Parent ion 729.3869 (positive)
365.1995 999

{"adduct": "[2M+H]+", "formula": "C21H24N4O2", "instrument": "Bruker timsTOF Pro 2", "collision_energy": "20 eV", "ccs": "262.9"}
